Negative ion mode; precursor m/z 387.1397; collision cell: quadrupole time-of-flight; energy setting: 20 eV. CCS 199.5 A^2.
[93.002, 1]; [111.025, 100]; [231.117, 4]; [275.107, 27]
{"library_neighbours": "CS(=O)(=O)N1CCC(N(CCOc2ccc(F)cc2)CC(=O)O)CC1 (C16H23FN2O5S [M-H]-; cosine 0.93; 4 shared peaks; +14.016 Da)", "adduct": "[M-H]-", "candidate_formulas": "C17H25FN2O5S (+0.4 ppm), C12H26ClFN6O3S (+2.6 ppm), C12H21ClN10O3 (-4.3 ppm); 126 CHNOPSFCl formulas within 10 ppm", "formula": "C17H25FN2O5S", "fragments": "275.107 C11H19N2O4S-, 231.117 C10H19N2O2S-, 111.025 C6H4FO-", "smiles": "CCS(=O)(=O)N1CCC(N(CCOc2ccccc2F)CC(=O)O)CC1"}
